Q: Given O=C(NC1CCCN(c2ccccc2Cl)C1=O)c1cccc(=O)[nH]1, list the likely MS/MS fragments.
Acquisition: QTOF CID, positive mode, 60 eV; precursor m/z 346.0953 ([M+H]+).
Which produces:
180.058,868|178.042,111|
164.026,30|145.089,57|
144.081,100|143.073,27|
140.026,147|138.011,999|
130.065,109|122.024,36|
117.058,59|111.000,314|
94.029,387|66.034,39
CCS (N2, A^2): 178.5
